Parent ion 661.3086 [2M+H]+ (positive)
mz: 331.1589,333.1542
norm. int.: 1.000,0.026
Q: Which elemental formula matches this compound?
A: C17H22N4OS
Q: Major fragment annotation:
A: 331.1589 C17H23N4OS+
Q: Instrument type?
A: Bruker timsTOF Pro 2
Q: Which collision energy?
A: 40 eV
Q: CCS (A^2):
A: 276.3
